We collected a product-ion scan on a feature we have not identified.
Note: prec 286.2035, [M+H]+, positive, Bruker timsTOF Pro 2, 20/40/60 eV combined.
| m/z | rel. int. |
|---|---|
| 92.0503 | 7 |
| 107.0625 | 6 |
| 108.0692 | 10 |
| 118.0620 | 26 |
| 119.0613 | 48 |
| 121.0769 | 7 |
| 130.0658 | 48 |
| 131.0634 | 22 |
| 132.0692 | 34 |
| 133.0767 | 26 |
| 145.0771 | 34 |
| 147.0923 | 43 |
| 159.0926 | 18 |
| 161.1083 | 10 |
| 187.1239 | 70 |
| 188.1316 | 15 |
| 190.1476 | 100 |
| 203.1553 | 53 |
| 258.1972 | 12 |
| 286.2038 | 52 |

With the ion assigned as [M+H]+, the free molecule has mass 286.2035 - 1.0073 = 285.1962.
Searched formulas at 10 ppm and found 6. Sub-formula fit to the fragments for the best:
C13H24FN5O -0.9 ppm, 30%
C16H23N5 +3.1 ppm, 91%
C13H27N5S -8.7 ppm, 21%
The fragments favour C16H23N5 (+3.1 ppm; RDBE 8).
Fragment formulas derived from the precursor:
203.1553 C13H19N2+, loss of C3H5N3
190.1476 C12H18N2+, loss of C4H6N3
187.1239 C12H15N2+, loss of C4H9N3
147.0923 C9H11N2+, loss of C7H13N3
132.0692 C8H8N2+, loss of C8H16N3
130.0658 C9H8N+, loss of C7H16N4
119.0613 C7H7N2+, loss of C9H17N3
The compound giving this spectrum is 2-(azepan-1-yl)-N-[(1-methyl-1H-1,2,3-triazol-5-yl)methyl]aniline, C16H23N5, SMILES Cn1nncc1CNc1ccccc1N1CCCCCC1.
